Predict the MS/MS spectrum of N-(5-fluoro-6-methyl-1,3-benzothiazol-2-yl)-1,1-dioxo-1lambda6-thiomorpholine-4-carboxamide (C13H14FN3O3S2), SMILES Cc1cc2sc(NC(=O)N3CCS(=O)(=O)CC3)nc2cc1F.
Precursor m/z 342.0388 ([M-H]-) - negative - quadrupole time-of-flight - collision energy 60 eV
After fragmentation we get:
[181.024, 1.00](C8H6FN2S-) [165.999, 0.02] [154.013, 0.73](C7H5FNS-) [78.985, 0.04](CH3O2S-) [63.963, 0.24](O2S-)
CCS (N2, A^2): 178.1
